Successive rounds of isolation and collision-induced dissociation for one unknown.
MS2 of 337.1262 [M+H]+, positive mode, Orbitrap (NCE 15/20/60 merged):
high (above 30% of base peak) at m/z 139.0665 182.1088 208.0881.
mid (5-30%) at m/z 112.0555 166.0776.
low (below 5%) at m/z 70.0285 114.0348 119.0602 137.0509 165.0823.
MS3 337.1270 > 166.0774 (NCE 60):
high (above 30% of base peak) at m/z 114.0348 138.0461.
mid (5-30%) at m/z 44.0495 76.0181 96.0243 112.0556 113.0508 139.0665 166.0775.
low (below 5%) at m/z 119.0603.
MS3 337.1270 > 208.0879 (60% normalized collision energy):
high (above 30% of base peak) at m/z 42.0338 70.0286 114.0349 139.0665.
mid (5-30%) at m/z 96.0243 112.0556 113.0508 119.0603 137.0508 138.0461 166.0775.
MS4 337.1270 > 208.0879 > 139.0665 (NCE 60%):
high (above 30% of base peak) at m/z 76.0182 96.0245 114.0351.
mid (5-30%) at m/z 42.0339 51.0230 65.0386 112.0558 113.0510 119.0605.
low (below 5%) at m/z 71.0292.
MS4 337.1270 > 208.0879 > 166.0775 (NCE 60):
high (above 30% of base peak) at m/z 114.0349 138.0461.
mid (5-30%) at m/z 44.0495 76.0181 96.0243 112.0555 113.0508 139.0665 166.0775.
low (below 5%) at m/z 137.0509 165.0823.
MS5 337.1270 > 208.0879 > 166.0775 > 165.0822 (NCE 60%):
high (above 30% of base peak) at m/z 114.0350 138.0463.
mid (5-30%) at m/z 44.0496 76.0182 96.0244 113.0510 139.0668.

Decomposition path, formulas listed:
C16H16F3N4O+ -(C8H7F2NO)-> C8H9FN3+
C16H16F3N4O+ -(C6H5F2N)-> C10H11FN3O+ -(C3H3NO)-> C7H8FN2+
C16H16F3N4O+ -(C6H5F2N)-> C10H11FN3O+ -(C2H2O)-> C8H9FN3+
{"formula": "C16H15F3N4O", "smiles": "C1CN(C(=O)Nc2cc(F)cc(F)c2)CCN1c1ncccc1F"}
